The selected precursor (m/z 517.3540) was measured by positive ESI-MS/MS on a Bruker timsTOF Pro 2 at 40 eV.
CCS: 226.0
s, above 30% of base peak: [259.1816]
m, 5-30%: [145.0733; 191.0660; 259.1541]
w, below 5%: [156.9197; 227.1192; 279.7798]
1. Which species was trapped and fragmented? [2M+H]+
2. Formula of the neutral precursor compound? C16H22N2O
3. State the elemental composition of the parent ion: C32H45N4O2+
4. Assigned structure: CNC(=O)c1ccc(CNC2CC3CCC2C3)cc1
